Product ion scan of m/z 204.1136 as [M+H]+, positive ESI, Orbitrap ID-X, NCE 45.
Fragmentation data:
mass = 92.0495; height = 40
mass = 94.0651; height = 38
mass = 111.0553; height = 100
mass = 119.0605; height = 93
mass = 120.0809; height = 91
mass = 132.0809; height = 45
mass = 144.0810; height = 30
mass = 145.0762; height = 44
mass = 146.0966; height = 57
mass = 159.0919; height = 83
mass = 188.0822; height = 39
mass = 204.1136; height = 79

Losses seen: CH3NO (formamide (or NH3 + CO)) to 159.0919. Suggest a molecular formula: C11H13N3O. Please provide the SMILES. CC1CC(=O)NN=C1c1ccc(N)cc1.
